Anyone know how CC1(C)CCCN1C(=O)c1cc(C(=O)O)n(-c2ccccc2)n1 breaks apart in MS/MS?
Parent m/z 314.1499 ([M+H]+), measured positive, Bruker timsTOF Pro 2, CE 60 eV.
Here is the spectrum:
Dominant (above 30% of base peak): 116.050, 142.053 [C9H6N2+], 215.046 [C11H7N2O3+]
Intermediate (5-30%): 77.039 [C6H5+], 89.039, 114.034, 121.004 [C5HN2O2+], 141.045 [C9H5N2+], 171.056 [C10H7N2O+], 197.036 [C11H5N2O2+]
Minor (below 5%): 92.998, 104.026, 104.050, 115.055, 132.045, 144.044, 169.040 [C10H5N2O+]
